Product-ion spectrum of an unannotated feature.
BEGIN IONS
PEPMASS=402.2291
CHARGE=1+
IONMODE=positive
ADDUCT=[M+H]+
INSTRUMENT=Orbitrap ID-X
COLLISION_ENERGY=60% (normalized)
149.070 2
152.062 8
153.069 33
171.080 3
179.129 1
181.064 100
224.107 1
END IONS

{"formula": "C24H27N5O", "smiles": "CCNc1cc(C)nc(N2CCN(C(=O)c3ccc(-c4ccccc4)cc3)CC2)n1"}
